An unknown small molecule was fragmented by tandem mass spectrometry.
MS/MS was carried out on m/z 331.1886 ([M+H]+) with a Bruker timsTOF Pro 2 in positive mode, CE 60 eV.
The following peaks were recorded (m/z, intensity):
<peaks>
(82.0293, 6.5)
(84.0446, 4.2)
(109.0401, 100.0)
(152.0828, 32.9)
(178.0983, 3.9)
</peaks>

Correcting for [M+H]+, the parent compound comes out at 331.1886 - 1.0073 = 330.1813 Da.
Candidate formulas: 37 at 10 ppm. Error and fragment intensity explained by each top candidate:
C16H22N6O2 +2.7 ppm, 100%
C11H23ClN10 +5.3 ppm, 100%
C15H26N2O6 +6.8 ppm, 100%
In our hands C16H22N6O2 and C11H23ClN10 covered the product ions equally; we went with C16H22N6O2 (+2.7 ppm, RDBE 9).
Explained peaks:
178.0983 C9H12N3O+, loss of C7H11N3O
152.0828 C7H10N3O+, loss of C9H13N3O
109.0401 C5H5N2O+, loss of C11H18N4O
84.0446 C4H6NO+, loss of C12H17N5O
82.0293 C4H4NO+, loss of C12H19N5O
What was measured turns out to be CCOc1cc(C)nc(N2CCN(C(=O)c3cn[nH]c3C)CC2)n1, i.e. C16H22N6O2.
